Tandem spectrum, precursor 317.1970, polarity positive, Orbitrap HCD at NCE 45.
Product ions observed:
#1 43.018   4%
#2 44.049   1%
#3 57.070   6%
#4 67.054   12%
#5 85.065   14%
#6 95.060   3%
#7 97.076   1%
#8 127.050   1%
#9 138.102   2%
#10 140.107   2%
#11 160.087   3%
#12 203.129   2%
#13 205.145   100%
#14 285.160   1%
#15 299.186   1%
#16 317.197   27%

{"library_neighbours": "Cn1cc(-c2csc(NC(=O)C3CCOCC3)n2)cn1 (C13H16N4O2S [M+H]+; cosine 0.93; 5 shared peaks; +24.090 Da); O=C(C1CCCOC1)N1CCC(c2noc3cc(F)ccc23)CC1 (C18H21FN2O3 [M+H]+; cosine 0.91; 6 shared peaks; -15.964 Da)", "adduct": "[M+H]+", "formula": "C17H24N4O2", "diagnostic_ions": "57.070 = butyl cation", "smiles": "Cc1ccc(N2CC3CN(C(=O)C4CCOCC4)CC3C2)nn1"}
